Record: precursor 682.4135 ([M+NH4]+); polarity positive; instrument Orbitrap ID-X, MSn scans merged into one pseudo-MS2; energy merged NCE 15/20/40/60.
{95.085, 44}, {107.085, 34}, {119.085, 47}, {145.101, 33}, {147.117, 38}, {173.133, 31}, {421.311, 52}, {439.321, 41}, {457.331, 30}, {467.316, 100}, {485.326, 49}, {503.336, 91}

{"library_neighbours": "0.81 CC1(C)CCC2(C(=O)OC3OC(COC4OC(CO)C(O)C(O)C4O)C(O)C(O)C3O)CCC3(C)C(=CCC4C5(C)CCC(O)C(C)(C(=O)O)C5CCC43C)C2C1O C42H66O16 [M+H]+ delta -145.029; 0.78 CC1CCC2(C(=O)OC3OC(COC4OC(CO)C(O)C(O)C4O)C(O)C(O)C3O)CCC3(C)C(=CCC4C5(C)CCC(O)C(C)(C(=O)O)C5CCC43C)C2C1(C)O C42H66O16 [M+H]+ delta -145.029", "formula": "C36H56O11", "precursor_ion": "C36H60NO11+", "fragments": "503.336 C30H47O6+; 485.326 C30H45O5+; 467.316 C30H43O4+; 421.311 C29H41O2+; 119.085 C9H11+", "class": "Terpene glycosides", "smiles": "CC1CCC2(C(=O)OC3OC(CO)C(O)C(O)C3O)CCC3(C)C(=CCC4C5(C)CCC(O)C(C)(C(=O)O)C5CCC43C)C2C1(C)O", "name": "Ilexsaponin A1"}
